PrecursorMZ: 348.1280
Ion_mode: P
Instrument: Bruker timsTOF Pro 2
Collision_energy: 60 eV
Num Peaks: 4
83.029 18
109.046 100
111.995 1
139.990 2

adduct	[M+H]+
neutral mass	347.1201
formula	C18H19ClFN3O
smiles	O=C(NC1CCN(Cc2ccccc2F)CC1)c1cnccc1Cl
